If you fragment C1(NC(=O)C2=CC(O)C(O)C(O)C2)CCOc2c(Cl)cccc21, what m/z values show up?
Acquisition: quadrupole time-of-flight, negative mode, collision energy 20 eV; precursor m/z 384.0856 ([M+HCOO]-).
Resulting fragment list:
# 30-100%
320.069 [C16H15ClNO4-], 338.079 [C16H17ClNO5-]
# 5-30%
111.045 [C6H7O2-], 264.042 [C13H11ClNO3-], 292.074 [C15H15ClNO3-], 302.058 [C16H13ClNO3-]
# 0-5%
294.053 [C14H13ClNO4-]
Ion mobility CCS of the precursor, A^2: 186.6
